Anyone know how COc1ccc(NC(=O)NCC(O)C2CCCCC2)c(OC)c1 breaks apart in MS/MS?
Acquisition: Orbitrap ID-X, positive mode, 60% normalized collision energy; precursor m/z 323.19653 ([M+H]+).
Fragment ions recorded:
139.06323: 100 "C7H9NO2+";
154.08658: 73 "C8H12NO2+";
83.08561: 71 "C6H11+";
44.04958: 57 "C2H6N+";
55.05430: 49 "C4H7+";
67.05422: 44 "C5H7+";
122.06065: 38 "C7H8NO+";
126.12786: 30 "C8H16N+"
